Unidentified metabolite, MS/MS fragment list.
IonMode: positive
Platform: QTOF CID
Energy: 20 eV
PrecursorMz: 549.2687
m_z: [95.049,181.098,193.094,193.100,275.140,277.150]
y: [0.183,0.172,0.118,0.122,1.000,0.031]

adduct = [2M+H]+
formula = C15H18N2O3
smiles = Cc1ccc(CN(C(=O)c2ccc(O)nc2)C(C)C)o1
